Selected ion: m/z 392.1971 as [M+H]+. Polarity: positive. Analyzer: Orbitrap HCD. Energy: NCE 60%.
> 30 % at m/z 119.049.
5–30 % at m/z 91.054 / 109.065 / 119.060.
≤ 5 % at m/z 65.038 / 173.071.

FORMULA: C23H25N3O3
SMILES: Cc1ccc(C(=O)N2CCC(NC(=O)Cc3ccc4c(c3)NC(=O)C4)CC2)cc1
